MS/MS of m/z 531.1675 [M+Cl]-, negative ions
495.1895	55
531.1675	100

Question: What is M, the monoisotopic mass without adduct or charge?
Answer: 496.1990
Question: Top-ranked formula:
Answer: C25H29ClN6O3
Question: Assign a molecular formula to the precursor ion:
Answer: C25H29Cl2N6O3-
Question: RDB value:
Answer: 14
Question: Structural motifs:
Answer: amide; methoxy; tertiary amine; aniline nitrogen; benzene ring; piperazine; pyrimidine
Question: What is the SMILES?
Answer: c1(Nc2ncc(Cl)c(Oc3cccc(NC(=O)CC)c3)n2)ccc(N2CCN(C)CC2)cc1OC
Question: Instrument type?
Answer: Orbitrap ID-X
Question: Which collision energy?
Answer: NCE 15%
